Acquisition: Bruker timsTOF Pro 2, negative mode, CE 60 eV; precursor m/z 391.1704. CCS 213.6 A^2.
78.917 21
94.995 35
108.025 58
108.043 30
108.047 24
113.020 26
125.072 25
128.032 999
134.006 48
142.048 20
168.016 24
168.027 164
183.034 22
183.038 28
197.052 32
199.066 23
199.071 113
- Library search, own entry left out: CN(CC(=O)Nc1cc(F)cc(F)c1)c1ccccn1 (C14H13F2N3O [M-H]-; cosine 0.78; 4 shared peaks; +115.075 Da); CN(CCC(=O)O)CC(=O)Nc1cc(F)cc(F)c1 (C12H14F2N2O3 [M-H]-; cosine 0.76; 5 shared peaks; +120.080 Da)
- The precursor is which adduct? [M-H]-
- What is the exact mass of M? 392.1772
- Based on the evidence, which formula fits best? C18H22F2N6O2
- Interpreted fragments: 199.071 C9H9F2N2O-, 168.027 C8H4F2NO-, 128.032 C6H4F2N-, 108.025 C6H3FN-
- Ring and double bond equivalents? 10
- Can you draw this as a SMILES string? C1CC(n2nnc(C(=O)N(C)CC(=O)Nc3cc(F)cc(F)c3)c2C)CCN1
